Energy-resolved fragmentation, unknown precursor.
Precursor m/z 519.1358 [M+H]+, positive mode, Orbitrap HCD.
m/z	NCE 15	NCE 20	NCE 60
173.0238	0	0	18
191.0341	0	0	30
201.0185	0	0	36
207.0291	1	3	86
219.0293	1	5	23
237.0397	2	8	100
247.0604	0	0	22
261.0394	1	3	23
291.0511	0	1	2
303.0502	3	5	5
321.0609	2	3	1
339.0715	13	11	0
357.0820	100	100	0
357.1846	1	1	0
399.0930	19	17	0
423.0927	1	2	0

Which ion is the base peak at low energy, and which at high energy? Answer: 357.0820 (C15H17O10+) and 237.0397 (C11H9O6+), respectively.
{"fragments": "399.0930 C17H19O11+; 357.0820 C15H17O10+; 339.0715 C15H15O9+; 261.0394 C13H9O6+; 237.0397 C11H9O6+; 219.0293 C11H7O5+; 207.0291 C10H7O5+; 201.0185 C11H5O4+", "formula": "C21H26O15", "class": "Phenylpropanoids and polyketides > Coumarins and derivatives > Coumarin glycosides", "smiles": "O=c1ccc2c(O)c(C3OC(CO)C(O)C(O)C3O)c(O)c(OC3OC(CO)C(O)C(O)C3O)c2o1"}
